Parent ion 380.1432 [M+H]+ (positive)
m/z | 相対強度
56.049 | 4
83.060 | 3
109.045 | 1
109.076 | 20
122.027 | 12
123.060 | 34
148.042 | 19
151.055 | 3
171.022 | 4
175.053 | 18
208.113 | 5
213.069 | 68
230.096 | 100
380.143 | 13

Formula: C18H22FN3O3S
Fragments: 230.096 C9H16N3O2S+; 213.069 C9H13N2O2S+; 148.042 C5H10NO2S+; 123.060 C8H8F+; 109.076 C6H9N2+
Smiles: Cn1cc(C2CS(=O)(=O)CCCN2C(=O)CCc2ccccc2F)cn1
Name: 4-[3-(2-fluorophenyl)propanoyl]-3-(1-methyl-1H-pyrazol-4-yl)-1lambda6,4-thiazepane-1,1-dione
Instrument: Orbitrap ID-X
Collision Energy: NCE 30
